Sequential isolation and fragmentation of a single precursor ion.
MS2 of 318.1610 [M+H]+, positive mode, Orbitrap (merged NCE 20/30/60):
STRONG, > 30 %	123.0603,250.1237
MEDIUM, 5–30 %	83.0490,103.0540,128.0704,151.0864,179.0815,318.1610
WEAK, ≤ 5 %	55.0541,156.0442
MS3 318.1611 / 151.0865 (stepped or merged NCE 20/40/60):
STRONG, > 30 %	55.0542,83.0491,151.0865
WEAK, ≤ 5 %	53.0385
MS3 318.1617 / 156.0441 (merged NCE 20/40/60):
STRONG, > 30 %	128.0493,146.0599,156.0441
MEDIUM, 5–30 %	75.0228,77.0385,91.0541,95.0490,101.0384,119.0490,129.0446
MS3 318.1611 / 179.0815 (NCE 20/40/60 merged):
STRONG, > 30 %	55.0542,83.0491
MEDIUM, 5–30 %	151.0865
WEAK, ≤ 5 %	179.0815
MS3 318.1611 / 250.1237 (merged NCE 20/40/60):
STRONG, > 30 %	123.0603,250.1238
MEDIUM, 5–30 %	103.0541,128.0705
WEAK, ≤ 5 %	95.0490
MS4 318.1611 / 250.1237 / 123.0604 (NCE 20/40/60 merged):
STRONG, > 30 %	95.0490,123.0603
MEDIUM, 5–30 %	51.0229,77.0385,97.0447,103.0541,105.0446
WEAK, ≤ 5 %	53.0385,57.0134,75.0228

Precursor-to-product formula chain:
C17H21FN3O2+, minus C9H10FNO gives C8H11N2O+
C17H21FN3O2+, minus C7H15FN2O gives C10H6NO+
C17H21FN3O2+, minus C8H10FN gives C9H11N2O2+
C17H21FN3O2+, minus C3H4N2 gives C14H17FNO2+, minus C6H9NO2 gives C8H8F+
What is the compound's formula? C17H20FN3O2. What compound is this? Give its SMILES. Cc1ccc(CNC(=O)C2OCCC2Cn2cccn2)cc1F.
